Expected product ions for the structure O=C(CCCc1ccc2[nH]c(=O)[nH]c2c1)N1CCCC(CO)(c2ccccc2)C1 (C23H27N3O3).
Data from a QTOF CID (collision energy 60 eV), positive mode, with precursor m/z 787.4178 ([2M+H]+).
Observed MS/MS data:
174.129;100, 192.138;88, 394.212;65, 203.083;45, 204.081;4
CCS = 260.4
